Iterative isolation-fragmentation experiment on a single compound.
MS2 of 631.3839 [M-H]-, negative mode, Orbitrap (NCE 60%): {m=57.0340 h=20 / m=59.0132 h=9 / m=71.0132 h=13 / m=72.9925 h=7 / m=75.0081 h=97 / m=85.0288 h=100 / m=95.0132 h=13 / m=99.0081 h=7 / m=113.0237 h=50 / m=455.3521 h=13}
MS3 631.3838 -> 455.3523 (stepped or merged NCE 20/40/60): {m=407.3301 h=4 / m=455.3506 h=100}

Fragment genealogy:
C36H55O9- -(C6H8O6)-> C30H47O3-
Q: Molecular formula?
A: C36H56O9
Q: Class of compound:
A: Terpene glycosides
Q: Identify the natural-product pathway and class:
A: Terpenoids > Triterpenoids > Oleanane triterpenoids
Q: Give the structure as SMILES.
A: CC1(C)CCC2(C(=O)O)CCC3(C)C(=CCC4C5(C)CCC(OC6OC(C(=O)O)C(O)C(O)C6O)C(C)(C)C5CCC43C)C2C1
Q: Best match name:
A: Calenduloside E
